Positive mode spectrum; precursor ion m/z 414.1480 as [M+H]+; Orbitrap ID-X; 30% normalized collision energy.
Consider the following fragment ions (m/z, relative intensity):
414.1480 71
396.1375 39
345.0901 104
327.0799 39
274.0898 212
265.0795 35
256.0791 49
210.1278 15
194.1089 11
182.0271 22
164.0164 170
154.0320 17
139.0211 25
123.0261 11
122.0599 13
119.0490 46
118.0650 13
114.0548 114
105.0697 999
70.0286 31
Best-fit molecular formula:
C21H23N3O4S
Anyone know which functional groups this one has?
amide, aniline nitrogen, benzene ring, morpholine
SMILES:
Cc1cccc(CN2N=C(C(=O)N3CCOCC3)S(=O)(=O)c3ccc(C)cc32)c1
